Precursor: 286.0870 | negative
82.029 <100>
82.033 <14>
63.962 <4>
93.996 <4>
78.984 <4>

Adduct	[M-H]-
Candidate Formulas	C11H17N3O4S (+1.0 ppm), C19H13NO2 (-1.2 ppm), C17H12F3N (+7.3 ppm), C11H17F4NOS (-8.4 ppm), C13H15F2NO4 (-9.2 ppm); 40 CHNOPSFCl formulas within 10 ppm
Formula	C11H17N3O4S
Fragments	93.996 CH4NO2S-; 82.029 C4H4NO-; 78.984 CH3O2S-; 63.962 O2S-
Groups	amide, sulfonamide, piperidine
Smiles	Cc1cc(C(=O)N2CCCC(NS(C)(=O)=O)C2)no1
Instrument	Bruker timsTOF Pro 2
Collision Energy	60 eV
Ccs	161.0
